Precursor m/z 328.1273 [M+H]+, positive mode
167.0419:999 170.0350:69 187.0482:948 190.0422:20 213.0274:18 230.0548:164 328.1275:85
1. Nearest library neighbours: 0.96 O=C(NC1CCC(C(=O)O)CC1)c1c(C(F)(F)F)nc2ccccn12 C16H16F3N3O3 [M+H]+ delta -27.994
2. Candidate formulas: C17H20ClF2NO (-0.4 ppm), C15H16F3N3O2 (+1.7 ppm), C17H23ClFNS (-7.2 ppm); 52 CHNOPSFCl formulas within 10 ppm
3. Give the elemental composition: C15H16F3N3O2
4. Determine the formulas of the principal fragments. 230.0548 C9H7F3N3O+, 187.0482 C8H6F3N2+, 170.0350 C9H4N3O+, 167.0419 C8H5F2N2+
5. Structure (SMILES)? O=C(NC1CCC(O)CC1)c1c(C(F)(F)F)nc2ccccn12
6. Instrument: Bruker timsTOF Pro 2
7. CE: 40 eV
8. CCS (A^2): 173.1
